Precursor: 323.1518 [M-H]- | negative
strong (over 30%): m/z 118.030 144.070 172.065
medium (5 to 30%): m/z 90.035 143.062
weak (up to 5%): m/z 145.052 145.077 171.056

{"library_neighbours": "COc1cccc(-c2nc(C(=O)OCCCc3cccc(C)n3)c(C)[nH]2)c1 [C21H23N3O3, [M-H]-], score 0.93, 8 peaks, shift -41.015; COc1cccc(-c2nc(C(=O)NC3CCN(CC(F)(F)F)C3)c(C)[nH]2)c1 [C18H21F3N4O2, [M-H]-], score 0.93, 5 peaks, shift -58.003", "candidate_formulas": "C18H20N4O2 (+1.4 ppm), C18H28OS2 (+2.8 ppm), C14H28O6S (-4.9 ppm), C13H18F2N8 (-9.8 ppm); 35 CHNOPSFCl formulas within 10 ppm", "formula": "C18H20N4O2", "precursor_ion": "C18H19N4O2-", "groups": "amide; methoxy; nitrile; benzene ring; imidazole", "smiles": "COc1cccc(-c2nc(C(=O)NC3CCC(C#N)C3)c(C)[nH]2)c1", "instrument": "Bruker timsTOF Pro 2", "collision_energy": "60 eV", "ccs": "189.7"}
